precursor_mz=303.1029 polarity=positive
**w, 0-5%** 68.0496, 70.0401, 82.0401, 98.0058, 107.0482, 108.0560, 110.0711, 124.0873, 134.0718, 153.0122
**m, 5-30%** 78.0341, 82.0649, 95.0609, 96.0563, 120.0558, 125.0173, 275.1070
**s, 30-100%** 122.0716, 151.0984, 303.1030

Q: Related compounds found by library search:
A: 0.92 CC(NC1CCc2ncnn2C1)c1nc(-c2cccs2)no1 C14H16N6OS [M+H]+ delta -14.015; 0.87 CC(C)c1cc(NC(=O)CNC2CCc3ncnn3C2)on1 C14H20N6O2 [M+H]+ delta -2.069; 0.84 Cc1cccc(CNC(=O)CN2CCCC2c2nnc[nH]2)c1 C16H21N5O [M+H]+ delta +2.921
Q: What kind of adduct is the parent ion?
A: [M+H]+
Q: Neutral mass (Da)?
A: 302.0950
Q: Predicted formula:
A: C13H14N6OS
Q: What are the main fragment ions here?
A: 151.0984 C7H11N4+, 125.0173 C5H5N2S+, 122.0716 C6H8N3+
Q: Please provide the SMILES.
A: c1csc(-c2noc(CNC3CCc4ncnn4C3)n2)c1
Q: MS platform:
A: Bruker timsTOF Pro 2
Q: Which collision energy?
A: stepped 20/40/60 eV
Q: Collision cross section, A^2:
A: 167.3
